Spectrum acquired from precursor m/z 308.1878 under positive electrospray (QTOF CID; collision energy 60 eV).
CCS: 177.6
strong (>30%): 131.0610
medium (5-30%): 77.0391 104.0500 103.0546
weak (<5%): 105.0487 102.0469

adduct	[M+H]+
formula	C18H21N5
smiles	C1CN(Cc2cccc3cn[nH]c23)CCN1Cc1ccncc1
